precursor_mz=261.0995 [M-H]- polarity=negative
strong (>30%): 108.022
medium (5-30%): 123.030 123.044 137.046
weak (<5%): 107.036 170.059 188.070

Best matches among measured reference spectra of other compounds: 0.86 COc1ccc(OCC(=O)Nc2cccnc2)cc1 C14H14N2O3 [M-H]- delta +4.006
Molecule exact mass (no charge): 262.1066
Formulas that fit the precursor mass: C12H14N4O3 (+0.7 ppm), C7H15ClN8O (+4.0 ppm), C11H18O7 (+5.8 ppm), C10H11FN8 (-8.8 ppm); 16 CHNOPSFCl formulas within 10 ppm
Molecular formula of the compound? C12H14N4O3
For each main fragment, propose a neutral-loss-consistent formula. 123.044 C7H7O2-, 123.030 C4H3N4O-, 108.022 C4H2N3O-
Degrees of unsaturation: 8
Which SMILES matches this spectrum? COc1ccccc1OCC(=O)Nc1n[nH]c(C)n1
MS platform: Bruker timsTOF Pro 2
Collision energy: 40 eV
Collision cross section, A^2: 161.4
